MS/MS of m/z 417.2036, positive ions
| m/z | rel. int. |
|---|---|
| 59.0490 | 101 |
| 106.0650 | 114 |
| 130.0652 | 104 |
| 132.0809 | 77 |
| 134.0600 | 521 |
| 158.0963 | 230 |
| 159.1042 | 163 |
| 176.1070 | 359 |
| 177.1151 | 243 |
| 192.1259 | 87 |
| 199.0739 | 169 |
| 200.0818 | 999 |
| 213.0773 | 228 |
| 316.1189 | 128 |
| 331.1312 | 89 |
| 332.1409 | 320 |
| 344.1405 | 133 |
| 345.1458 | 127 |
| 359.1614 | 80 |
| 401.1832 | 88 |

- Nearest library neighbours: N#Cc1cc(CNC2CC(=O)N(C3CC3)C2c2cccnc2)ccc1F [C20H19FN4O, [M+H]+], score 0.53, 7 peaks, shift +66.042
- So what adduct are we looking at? [M+H]+
- Identify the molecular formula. C23H24N6O2
- Calculated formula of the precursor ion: C23H25N6O2+
- Key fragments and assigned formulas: 316.1189 C18H14N5O+, 213.0773 C11H9N4O+, 199.0739 C11H9N3O+, 177.1151 C11H15NO+, 176.1070 C11H14NO+, 159.1042 C11H13N+, 158.0963 C11H12N+, 134.0600 C8H8NO+
- Ontology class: Organoheterocyclic compounds > Piperidines > Phenylpiperidines
- Identity: XMD16-5
- Predicted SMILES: CN1c2ccccc2C(=O)Nc2cnc(Nc3ccc(N4CCC(O)CC4)cc3)nc21
- MS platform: Orbitrap ID-X
- Energy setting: NCE 60
